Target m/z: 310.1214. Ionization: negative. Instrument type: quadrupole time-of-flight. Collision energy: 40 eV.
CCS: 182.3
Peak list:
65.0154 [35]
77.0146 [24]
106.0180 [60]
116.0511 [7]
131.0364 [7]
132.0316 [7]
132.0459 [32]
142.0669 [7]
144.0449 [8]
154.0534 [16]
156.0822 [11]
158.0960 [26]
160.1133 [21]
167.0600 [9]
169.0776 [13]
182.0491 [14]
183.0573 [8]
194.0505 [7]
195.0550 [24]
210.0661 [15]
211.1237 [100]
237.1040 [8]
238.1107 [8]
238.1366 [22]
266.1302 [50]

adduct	[M-H]-
formula	C17H17N3O3
name	5-(1,2,3,4,5,6-hexahydro-1-benzazocine-1-carbonyl)pyrazine-2-carboxylic acid
smiles	C1CCCCc2ccccc2N1C(=O)c1cnc(C(=O)O)cn1
